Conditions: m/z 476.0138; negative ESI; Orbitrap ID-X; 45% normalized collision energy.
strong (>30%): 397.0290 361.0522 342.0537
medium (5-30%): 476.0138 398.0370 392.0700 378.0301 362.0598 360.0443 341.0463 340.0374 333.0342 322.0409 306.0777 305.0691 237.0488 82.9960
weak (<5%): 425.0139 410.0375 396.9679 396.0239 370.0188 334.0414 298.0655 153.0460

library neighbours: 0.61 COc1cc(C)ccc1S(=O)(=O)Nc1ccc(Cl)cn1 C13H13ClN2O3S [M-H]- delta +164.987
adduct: [M-H]-
formula: C20H14Cl2FN5O2S
precursor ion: C20H13Cl2FN5O2S-
fragments: 398.0370 C19H11Cl2FN5-; 362.0598 C19H10ClFN5-; 342.0537 C19H9ClN5-
smiles: Clc1cc(Nc2ncnc3ccc(-c4cnc(Cl)c(NS(C)(=O)=O)c4)cc23)ccc1F
